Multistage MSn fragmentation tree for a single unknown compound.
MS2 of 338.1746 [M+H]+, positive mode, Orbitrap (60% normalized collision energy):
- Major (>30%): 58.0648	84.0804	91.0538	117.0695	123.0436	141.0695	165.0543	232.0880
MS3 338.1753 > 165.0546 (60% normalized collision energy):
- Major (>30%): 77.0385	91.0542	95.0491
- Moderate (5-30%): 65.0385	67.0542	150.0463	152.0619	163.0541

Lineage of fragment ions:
C21H24NO3+ -(C12H15N)-> C9H9O3+
Formula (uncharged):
C21H23NO3
Compound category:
Dibenzoxepines
Give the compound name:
Olopatadine
Q: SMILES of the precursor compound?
CN(C)CCC=C1c2ccccc2COc2ccc(CC(=O)O)cc21
